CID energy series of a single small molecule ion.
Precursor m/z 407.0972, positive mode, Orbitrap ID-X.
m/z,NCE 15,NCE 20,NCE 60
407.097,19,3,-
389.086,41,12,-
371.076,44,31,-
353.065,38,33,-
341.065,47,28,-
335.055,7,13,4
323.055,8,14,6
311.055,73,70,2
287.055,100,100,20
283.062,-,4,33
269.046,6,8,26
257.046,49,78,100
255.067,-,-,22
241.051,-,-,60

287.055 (C15H11O6+) dominates at low energy and 257.046 (C14H9O5+) at high energy.
Adduct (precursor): [M+H]+
What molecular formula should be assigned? C19H18O10
Which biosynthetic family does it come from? Shikimates and Phenylpropanoids > Xanthones > Plant xanthones
Annotated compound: Neolancerin
Molecular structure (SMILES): O=c1c2cc(O)ccc2oc2cc(O)c(C3OC(CO)C(O)C(O)C3O)c(O)c12
What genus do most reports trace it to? Hypericum
